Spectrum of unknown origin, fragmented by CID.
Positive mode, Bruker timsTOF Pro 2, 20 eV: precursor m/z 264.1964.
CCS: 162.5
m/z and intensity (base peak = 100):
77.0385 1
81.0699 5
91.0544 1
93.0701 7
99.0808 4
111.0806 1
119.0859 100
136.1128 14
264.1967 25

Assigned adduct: [M+H]+. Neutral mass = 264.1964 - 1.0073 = 263.1891 Da.
Neutral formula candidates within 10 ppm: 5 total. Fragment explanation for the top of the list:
C9H25N7S -0.3 ppm, 8%
C16H25NO2 +2.3 ppm, 100%
C11H26ClN5 +5.5 ppm, 3%
C9H22FN7O +8.1 ppm, 8%
Given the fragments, C16H25NO2 is the most plausible formula (+2.3 ppm; RDBE 5).
Top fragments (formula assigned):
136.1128 C9H14N+, loss of C7H12O2
119.0859 C9H11+, loss of C7H15NO2
99.0808 C6H11O+, loss of C10H15NO
93.0701 C7H9+, loss of C9H17NO2
81.0699 C6H9+, loss of C10H17NO2
Observed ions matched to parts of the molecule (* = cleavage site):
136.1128 *NCc1cccc(C)c1C
119.0859 *Cc1cccc(C)c1C
99.0808 *CC1(*)CCOCC1
Spectrum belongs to 2-(4-{[(2,3-dimethylphenyl)methyl]amino}oxan-4-yl)ethan-1-ol (C16H25NO2); structure given as Cc1cccc(CNC2(CCO)CCOCC2)c1C.
